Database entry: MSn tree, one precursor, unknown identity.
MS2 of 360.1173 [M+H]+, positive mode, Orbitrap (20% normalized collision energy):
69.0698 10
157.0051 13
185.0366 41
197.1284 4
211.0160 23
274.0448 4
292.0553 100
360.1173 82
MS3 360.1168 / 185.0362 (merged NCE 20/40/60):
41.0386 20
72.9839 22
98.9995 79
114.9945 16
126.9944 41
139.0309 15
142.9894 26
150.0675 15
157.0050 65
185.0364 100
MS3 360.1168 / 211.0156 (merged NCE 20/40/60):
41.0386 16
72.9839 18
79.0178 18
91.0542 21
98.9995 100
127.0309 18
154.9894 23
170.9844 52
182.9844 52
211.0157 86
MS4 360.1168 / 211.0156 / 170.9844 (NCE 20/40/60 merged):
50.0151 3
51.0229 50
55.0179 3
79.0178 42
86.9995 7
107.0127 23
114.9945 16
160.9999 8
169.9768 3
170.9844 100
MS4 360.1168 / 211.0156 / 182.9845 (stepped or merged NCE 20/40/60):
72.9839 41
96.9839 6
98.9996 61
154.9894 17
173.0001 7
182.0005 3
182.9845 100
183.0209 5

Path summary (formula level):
C17H21ClF2NO3+, minus C8H11F2NO gives C9H10ClO2+
C17H21ClF2NO3+, minus C7H13F2N gives C10H8ClO3+, minus C3H4 gives C7H4ClO3+
C17H21ClF2NO3+, minus C7H13F2N gives C10H8ClO3+, minus C2H4 gives C8H4ClO3+
FORMULA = C17H20ClF2NO3
SMILES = C1(CN(CC(F)F)C(=O)c2cc(Cl)c3c(c2)OCCCO3)CCC1
NAME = 9-chloro-N-(cyclobutylmethyl)-N-(2,2-difluoroethyl)-3,4-dihydro-2H-1,5-benzodioxepine-7-carboxamide
